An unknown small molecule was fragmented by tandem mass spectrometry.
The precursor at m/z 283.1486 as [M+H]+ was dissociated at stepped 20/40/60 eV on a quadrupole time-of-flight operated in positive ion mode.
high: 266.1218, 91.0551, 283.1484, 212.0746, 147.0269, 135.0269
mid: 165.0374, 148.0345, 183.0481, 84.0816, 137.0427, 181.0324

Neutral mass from [M+H]+: 283.1486 - 1.0073 = 282.1413 Da.
Mass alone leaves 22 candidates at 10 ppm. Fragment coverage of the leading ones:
C7H22N8S2 +1.6 ppm, 41%
C12H16F2N6 +3.1 ppm, 44%
C14H22N2O2S +4.0 ppm, 78%
C9H23ClN6S +7.0 ppm, 43%
C7H19FN8OS +9.5 ppm, 35%
A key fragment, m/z 147.0269, matches C9H7S+ derived from C14H22N2O2S and has no counterpart in C12H16F2N6.
The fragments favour C14H22N2O2S (+4.0 ppm; RDBE 5).
Observed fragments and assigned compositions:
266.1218 C14H20NO2S+, loss of ammonia (H3N)
212.0746 C10H14NO2S+, loss of C4H9N
165.0374 C9H9OS+, loss of C5H14N2O
148.0345 C9H8S+, loss of C5H15N2O2
147.0269 C9H7S+, loss of C5H16N2O2
135.0269 C8H7S+, loss of C6H16N2O2
91.0551 C7H7+, loss of C7H16N2O2S; benzyl/tropylium
Explained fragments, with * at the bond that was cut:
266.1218 *CC1CCCN1S(=O)(=O)c1ccccc1C(C)C
212.0746 *CN(*)S(=O)(=O)c1ccccc1C(C)C
The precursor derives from 1-{1-[2-(propan-2-yl)benzenesulfonyl]pyrrolidin-2-yl}methanamine (C14H22N2O2S), SMILES CC(C)c1ccccc1S(=O)(=O)N1CCCC1CN.
